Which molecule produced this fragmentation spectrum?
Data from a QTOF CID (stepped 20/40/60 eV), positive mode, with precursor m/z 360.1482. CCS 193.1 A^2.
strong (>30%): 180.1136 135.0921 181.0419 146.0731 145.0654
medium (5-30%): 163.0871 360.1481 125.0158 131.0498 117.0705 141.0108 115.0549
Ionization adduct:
[M+H]+
Write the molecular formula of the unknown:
C19H22ClN3O2
What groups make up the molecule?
amide, benzene ring, pyrazole, aryl chloride
Identify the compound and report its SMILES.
N(C(=O)Cc1n[nH]c2c1CCCC2)C1CCCOc2c(Cl)cccc21
